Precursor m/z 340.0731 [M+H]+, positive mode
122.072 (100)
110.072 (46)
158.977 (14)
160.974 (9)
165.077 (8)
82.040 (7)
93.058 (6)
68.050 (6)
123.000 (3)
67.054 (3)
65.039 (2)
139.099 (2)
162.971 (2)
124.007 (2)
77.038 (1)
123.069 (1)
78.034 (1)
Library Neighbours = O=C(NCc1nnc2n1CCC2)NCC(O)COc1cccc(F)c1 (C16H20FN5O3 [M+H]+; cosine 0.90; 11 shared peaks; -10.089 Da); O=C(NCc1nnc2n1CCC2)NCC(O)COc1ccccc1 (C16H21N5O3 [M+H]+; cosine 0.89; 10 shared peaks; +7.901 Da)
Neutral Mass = 339.0654
Candidate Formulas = C17H16ClF2NS (-0.5 ppm), C11H18ClN3O5S (+0.7 ppm), C10H18N3O6PS (+1.3 ppm), C14H15Cl2N5O (+1.4 ppm), C12H19ClFN3OS2 (+4.8 ppm); 98 CHNOPSFCl formulas within 10 ppm
Formula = C14H15Cl2N5O
Smiles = O=C(NCc1ccc(Cl)cc1Cl)NCc1nnc2n1CCC2
Instrument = Bruker timsTOF Pro 2
Collision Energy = 60 eV
Ccs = 180.1
